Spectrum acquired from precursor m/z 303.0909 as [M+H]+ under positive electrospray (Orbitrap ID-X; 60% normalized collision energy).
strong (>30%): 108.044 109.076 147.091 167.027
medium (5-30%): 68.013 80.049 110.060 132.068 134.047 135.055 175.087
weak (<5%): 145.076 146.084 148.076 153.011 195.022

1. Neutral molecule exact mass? 302.0837
2. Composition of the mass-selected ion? C14H15N4O2S+
3. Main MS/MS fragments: 175.087 C10H11N2O+; 167.027 C7H7N2OS+; 147.091 C9H11N2+; 109.076 C6H9N2+; 68.013 C3H2NO+
4. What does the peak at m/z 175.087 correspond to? C10H11N2O+
5. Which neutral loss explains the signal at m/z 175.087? C4H4N2OS
6. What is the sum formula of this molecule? C14H14N4O2S
7. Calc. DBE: 10
8. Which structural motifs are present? amide; thioether; pyridine; pyrimidine
9. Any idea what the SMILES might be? S1CC(CC(=O)Nc2cc(C)ccn2)n2c1nccc2=O
